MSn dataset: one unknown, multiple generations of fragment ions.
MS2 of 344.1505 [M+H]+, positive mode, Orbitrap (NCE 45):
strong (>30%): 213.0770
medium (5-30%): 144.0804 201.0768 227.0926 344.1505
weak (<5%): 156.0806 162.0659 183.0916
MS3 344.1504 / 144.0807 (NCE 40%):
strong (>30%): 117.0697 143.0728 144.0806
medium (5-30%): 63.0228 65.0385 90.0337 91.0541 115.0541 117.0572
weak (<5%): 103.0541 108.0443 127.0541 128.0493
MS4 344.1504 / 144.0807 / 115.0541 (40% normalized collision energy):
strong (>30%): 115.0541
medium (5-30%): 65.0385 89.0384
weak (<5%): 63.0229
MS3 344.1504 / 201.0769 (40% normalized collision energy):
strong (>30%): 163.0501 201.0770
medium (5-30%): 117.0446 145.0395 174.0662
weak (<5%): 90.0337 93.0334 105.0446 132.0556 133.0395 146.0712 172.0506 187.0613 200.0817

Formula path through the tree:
C20H18N5O+, minus C10H8N4O gives C10H10N+, minus CH3N gives C9H7+
C20H18N5O+, minus C10H9N gives C10H9N4O+
formula	C20H17N5O
smiles	c1coc(-c2ccnc3nc(CCCc4c[nH]c5ccccc45)nn23)c1
name	7-(2-furyl)-2-[3-(1H-indol-3-yl)propyl][1,2,4]triazolo[1,5-a]pyrimidine
